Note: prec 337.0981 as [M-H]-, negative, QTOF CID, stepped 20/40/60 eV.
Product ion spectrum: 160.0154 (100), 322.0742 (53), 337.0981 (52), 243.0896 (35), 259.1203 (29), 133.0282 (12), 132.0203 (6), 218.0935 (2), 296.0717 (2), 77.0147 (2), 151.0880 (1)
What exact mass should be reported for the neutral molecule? 338.1049
Which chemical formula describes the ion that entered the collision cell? C14H17N4O4S-
Assigned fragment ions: 322.0742 C13H14N4O4S-; 243.0896 C12H11N4O2-; 160.0154 C7H2N3O2-
Which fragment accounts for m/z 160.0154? C7H2N3O2-
Losses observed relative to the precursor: CH3 (a methyl radical) to 322.0742
Which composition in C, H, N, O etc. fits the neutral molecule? C14H18N4O4S
What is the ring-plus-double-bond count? 8
Annotated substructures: amide; sulfonamide; pyridine; piperidine
Proposed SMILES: Cc1noc2ncc(NC(=O)C3CCCN(S(C)(=O)=O)C3)cc12
